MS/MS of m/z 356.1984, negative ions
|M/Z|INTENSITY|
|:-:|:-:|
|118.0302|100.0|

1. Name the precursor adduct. [M-H]-
2. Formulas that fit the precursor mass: C20H27N3O3 (+1.2 ppm), C12H31N5O5S (+3.0 ppm), C12H28FN5O6 (+9.3 ppm); 39 CHNOPSFCl formulas within 10 ppm
3. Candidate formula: C20H27N3O3
4. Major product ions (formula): 118.0302 C7H4NO-
5. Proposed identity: 2-(2-cyanophenoxy)-N-{[1-(morpholin-4-yl)cyclohexyl]methyl}acetamide
6. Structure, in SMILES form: N#Cc1ccccc1OCC(=O)NCC1(N2CCOCC2)CCCCC1
7. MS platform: Bruker timsTOF Pro 2
8. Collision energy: 60 eV
9. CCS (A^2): 188.0
